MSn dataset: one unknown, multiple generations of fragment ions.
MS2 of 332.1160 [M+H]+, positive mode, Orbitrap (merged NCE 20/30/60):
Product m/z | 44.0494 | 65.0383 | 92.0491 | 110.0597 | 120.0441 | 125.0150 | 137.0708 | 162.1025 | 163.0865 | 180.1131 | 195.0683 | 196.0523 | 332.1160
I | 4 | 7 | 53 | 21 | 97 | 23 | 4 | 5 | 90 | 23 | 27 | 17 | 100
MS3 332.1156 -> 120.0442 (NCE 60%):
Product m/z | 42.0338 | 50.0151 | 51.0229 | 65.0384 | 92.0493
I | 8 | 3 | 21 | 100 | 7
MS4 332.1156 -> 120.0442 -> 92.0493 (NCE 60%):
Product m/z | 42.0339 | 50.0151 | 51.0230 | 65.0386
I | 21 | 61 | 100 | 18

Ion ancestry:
C17H19ClN3O2+ -(C10H13ClN2O)-> C7H6NO+ -(CO)-> C6H6N+
1. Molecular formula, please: C17H18ClN3O2
2. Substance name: N-(2-{[(4-chlorophenyl)acetyl]amino}ethyl)-6-methylnicotinamide
3. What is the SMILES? Cc1ccc(C(=O)NCCNC(=O)Cc2ccc(Cl)cc2)cn1
